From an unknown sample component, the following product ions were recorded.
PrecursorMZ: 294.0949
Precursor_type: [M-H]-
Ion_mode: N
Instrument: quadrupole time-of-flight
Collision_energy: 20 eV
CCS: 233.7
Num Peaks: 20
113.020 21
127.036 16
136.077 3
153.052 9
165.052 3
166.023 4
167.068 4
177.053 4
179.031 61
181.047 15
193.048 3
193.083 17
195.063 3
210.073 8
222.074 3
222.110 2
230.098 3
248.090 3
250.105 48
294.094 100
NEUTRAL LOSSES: CO2 (carbon dioxide) to 250.105
FORMULA: C15H15F2NO3
SMILES: O=C(O)CN(C(=O)C1CC1c1ccc(F)c(F)c1)C1CC1
